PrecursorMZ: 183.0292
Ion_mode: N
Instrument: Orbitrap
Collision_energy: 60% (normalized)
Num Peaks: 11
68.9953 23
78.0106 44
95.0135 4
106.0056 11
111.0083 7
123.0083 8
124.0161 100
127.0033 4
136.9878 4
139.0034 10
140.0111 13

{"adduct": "[M-H]-", "formula": "C8H8O5", "smiles": "c1(O)cc(C(=O)OC)cc(O)c1O", "name": "Methyl gallate"}
